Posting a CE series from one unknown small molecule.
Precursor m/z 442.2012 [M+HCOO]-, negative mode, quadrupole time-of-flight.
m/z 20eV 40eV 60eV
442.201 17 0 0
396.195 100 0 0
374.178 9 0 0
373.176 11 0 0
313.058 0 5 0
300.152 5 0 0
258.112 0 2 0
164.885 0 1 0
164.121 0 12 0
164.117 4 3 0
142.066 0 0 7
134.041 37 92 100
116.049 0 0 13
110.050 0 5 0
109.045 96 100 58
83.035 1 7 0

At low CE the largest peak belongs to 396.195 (C20H23FN7O-); by high CE, 134.041 (C8H5FN-) is largest.
Q: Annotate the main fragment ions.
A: 396.195 C20H23FN7O-, 134.041 C8H5FN-, 116.049 C8H6N-, 109.045 C7H6F-
Q: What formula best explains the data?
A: C20H24FN7O
Q: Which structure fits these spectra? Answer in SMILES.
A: Cc1nnnn1C(Cc1ccc(F)cc1)C(=O)N1CCC(Cc2cnn(C)c2)C1
